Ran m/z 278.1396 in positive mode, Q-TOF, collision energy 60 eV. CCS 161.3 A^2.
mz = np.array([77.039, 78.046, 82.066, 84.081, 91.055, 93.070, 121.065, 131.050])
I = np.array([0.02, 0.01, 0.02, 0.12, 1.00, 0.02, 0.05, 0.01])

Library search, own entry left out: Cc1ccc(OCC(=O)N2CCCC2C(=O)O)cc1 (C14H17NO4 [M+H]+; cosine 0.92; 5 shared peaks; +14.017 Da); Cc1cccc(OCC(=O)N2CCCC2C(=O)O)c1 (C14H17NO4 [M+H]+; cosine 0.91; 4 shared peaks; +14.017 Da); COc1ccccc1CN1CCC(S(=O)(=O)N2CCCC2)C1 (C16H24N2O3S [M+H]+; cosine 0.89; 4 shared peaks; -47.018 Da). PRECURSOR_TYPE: [M+H]+. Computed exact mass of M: 277.1314. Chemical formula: C15H19NO4. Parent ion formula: C15H20NO4+. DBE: 7. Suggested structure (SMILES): COc1ccccc1CC(=O)N1CCC(C)(C(=O)O)C1.
